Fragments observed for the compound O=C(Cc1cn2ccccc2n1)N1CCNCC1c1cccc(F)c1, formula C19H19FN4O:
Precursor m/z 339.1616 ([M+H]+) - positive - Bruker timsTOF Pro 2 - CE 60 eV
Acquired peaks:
78.0336 <12%> / 105.0450 <37%> C6H5N2+ / 109.0448 <4%> C7H6F+ / 131.0607 <100%> C8H7N2+ / 138.0712 <3%> C8H9FN+ / 158.0708 <3%> C9H8N3+ / 159.0560 <19%> C9H7N2O+
